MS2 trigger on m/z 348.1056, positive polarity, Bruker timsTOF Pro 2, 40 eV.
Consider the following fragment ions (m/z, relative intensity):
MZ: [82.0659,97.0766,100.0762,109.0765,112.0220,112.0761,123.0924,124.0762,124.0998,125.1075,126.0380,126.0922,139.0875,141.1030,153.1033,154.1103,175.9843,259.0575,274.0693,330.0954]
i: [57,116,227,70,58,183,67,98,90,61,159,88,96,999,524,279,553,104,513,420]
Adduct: [M+H]+
Neutral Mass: 347.0973
Precursor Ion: C13H22N3O4S2+
Fragments: 330.0954 C13H20N3O3S2+, 274.0693 C10H16N3O2S2+, 175.9843 C5H6NO2S2+, 154.1103 C8H14N2O+, 153.1033 C8H13N2O+, 141.1030 C7H13N2O+, 112.0761 C6H10NO+, 100.0762 C5H10NO+
Formula: C13H21N3O4S2
Rdbe: 5
Name: {8-[(2,4-dimethyl-1,3-thiazol-5-yl)sulfonyl]-octahydropyrazino[2,1-c][1,4]oxazin-9a-yl}methanol
Smiles: Cc1nc(C)c(S(=O)(=O)N2CCN3CCOCC3(CO)C2)s1
